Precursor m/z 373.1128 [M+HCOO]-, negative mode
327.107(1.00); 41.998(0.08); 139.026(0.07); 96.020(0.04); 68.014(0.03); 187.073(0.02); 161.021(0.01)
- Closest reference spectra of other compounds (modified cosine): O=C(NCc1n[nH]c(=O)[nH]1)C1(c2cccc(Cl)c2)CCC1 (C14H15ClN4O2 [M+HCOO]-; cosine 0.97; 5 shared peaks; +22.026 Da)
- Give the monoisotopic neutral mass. 328.1147
- State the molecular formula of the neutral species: C14H15F3N4O2
- Fragment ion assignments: 327.107 C14H14F3N4O2-; 139.026 C4H3N4O2-; 96.020 C3H2N3O-; 41.998 CNO-
- Do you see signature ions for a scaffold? 41.998 = cyanate
- DBE: 8
- Elucidated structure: CC(C)(C(=O)NCc1n[nH]c(=O)[nH]1)c1cccc(C(F)(F)F)c1
- Which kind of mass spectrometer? Orbitrap ID-X
- CE: merged NCE 15/20/60
